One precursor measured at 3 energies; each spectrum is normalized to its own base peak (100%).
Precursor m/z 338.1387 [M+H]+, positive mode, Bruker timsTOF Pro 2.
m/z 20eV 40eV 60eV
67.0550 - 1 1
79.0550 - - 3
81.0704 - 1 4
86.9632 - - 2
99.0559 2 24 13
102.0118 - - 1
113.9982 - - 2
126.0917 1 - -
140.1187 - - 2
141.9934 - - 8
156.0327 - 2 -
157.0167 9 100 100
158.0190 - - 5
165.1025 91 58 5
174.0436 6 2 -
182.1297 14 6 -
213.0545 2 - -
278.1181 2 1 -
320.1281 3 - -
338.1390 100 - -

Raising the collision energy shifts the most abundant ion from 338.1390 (C15H21ClN5O2+) to 157.0167 (C6H6ClN2O+).
Q: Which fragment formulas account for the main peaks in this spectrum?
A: 182.1297 C9H16N3O+, 165.1025 C9H13N2O+, 157.0167 C6H6ClN2O+, 99.0559 C4H7N2O+
Q: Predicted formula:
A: C15H20ClN5O2
Q: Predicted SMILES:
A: CCc1n[nH]c(C(=O)NC2CCC(Cc3nnc(C)o3)C2)c1Cl
